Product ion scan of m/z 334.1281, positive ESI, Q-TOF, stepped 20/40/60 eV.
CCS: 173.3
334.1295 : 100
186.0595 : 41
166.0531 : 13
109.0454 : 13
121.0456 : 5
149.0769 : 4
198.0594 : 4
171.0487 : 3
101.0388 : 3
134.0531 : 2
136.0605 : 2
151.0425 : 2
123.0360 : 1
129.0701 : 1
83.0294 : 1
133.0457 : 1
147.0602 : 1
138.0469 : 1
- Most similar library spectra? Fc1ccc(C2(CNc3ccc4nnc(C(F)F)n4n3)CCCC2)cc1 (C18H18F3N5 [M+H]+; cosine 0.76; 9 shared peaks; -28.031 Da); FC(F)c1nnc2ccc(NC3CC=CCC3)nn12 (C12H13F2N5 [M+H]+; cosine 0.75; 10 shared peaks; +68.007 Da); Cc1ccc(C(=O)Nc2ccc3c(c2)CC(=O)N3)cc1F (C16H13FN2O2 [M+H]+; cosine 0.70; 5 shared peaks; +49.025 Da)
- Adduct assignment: [M+H]+
- What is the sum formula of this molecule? C16H14F3N5
- For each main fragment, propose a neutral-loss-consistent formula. 186.0595 C6H6F2N5+, 166.0531 C6H5FN5+, 109.0454 C7H6F+
- Is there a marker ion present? 109.0454 = fluorobenzyl
- What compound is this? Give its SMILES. c1(C(F)F)nnc2ccc(NCC3(c4cccc(F)c4)CC3)nn12
- Which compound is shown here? 3-(difluoromethyl)-N-{[1-(3-fluorophenyl)cyclopropyl]methyl}-[1,2,4]triazolo[4,3-b]pyridazin-6-amine
